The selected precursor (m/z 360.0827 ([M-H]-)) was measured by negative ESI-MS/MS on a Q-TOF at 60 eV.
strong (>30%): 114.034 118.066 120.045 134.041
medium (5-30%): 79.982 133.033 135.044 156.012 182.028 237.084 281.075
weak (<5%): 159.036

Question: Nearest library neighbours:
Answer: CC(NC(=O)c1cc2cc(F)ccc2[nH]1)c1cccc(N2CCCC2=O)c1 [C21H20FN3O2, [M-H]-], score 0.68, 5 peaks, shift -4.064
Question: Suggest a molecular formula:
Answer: C17H16FN3O3S
Question: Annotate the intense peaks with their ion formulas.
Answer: 182.028 C8H8NO2S-, 134.041 C8H5FN-, 118.066 C8H8N-
Question: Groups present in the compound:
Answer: amide, sulfonamide, benzene ring, indole, aryl fluoride
Question: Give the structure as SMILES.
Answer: CC(NC(=O)c1cc2cc(F)ccc2[nH]1)c1ccc(S(N)(=O)=O)cc1
